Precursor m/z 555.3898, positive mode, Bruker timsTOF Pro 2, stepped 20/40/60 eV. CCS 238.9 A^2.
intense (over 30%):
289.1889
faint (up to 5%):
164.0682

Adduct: [2M+Na]+
Formula: C15H26N2O2
Fragments: 289.1889 C15H26N2NaO2+
Smiles: O=C(NCCC1CCCO1)N1CCCC2CCCC21
Name: N-[2-(oxolan-2-yl)ethyl]-octahydro-1H-cyclopenta[b]pyridine-1-carboxamide
